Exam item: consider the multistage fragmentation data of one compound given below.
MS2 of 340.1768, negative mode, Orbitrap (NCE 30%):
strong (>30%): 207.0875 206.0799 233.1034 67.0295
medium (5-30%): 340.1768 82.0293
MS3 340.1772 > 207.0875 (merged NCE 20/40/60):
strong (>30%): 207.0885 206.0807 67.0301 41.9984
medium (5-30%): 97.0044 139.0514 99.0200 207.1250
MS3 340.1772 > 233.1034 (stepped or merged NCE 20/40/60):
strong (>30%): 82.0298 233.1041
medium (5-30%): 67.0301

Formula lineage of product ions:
C18H22N5O2- -(C9H11N)-> C9H11N4O2-
C18H22N5O2- -(C7H9N)-> C11H13N4O2-
What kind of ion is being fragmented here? [M-H]-
Q: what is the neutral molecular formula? C18H23N5O2
Suggested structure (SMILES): Cc1ccc(N2CCN(CC(=O)NCCCn3ccnc3)C2=O)cc1
